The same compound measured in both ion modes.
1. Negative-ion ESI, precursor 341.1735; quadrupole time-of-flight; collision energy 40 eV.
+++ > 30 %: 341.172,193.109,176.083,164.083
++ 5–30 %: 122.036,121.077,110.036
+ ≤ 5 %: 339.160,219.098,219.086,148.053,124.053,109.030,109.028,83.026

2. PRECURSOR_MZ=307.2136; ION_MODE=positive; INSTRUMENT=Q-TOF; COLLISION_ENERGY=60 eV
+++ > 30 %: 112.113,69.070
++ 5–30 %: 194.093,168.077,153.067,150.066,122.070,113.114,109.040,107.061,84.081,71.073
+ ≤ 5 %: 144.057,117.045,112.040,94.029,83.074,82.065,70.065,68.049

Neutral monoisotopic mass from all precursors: 306.2041 from 341.1735 as [M+Cl]-; 306.2063 from 307.2136 as [M+H]+.
{"formula": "C16H26N4O2", "fragments": "from the [M+Cl]- precursor, 176.083 C9H10N3O-; 164.083 C8H10N3O-; 121.077 C7H9N2-", "smiles": "CCOC(=O)c1cnc(N(C)C2CCN(C)C(C)C2)nc1C"}
